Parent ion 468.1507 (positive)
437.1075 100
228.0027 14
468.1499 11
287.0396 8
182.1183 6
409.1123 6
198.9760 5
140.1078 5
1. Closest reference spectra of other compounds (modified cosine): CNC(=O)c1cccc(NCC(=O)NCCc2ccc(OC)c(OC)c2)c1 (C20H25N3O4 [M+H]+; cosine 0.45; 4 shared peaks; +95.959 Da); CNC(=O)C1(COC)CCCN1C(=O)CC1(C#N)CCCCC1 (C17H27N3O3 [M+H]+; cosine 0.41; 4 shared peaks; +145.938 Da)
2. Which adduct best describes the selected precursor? [M+H]+
3. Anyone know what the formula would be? C21H30BrN3O4
4. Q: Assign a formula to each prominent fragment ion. 437.1075 C20H26BrN2O4+; 409.1123 C19H26BrN2O3+; 287.0396 C11H16BrN2O2+; 228.0027 C9H11BrNO+; 198.9760 C8H8BrO+; 182.1183 C10H16NO2+; 140.1078 C8H14NO+
5. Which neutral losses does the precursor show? CH5N (methylamine) to 437.1075
6. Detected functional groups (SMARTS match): amide; methoxy; benzene ring; piperidine; aryl bromide
7. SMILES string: c1c(OC)ccc(Br)c1CN(CC(=O)NC)C(=O)CCC1CCN(C(C)=O)CC1
8. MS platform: Bruker timsTOF Pro 2
9. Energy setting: 20 eV
10. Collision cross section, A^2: 193.5
